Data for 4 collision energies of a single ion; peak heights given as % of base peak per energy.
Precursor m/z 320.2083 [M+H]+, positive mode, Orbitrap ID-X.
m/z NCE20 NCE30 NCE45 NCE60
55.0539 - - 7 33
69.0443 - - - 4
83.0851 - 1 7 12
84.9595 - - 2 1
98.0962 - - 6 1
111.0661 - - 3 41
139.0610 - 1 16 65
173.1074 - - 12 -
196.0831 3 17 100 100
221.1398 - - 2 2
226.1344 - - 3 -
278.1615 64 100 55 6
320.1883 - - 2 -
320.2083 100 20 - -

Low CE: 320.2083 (C16H26N5O2+) most intense. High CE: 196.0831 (C7H10N5O2+) most intense.
Annotated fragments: 278.1615 C13H20N5O2+, 196.0831 C7H10N5O2+, 83.0851 C6H11+, 55.0539 C4H7+. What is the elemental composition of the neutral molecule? C16H25N5O2. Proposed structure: C(C)(C)n1c(NC2CCCCC2)nc2c1c(=O)n(C)c(=O)n2C.
